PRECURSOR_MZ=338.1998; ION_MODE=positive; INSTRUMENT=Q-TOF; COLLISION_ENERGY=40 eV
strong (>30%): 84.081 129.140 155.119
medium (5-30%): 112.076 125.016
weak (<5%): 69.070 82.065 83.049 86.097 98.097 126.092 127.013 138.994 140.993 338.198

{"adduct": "[M+H]+", "neutral_mass": "337.1921", "precursor_ion": "C18H29ClN3O+", "fragments": "155.119 C8H15N2O+, 129.140 C7H17N2+, 84.081 C5H10N+", "diagnostic_ions": "125.016 = chlorobenzyl", "formula": "C18H28ClN3O", "rdbe": "6", "groups": "tertiary amine; urea; benzene ring; pyrrolidine; aryl chloride", "smiles": "CN(C)CC1CCN(C(=O)NCC(C)(C)c2ccccc2Cl)C1"}
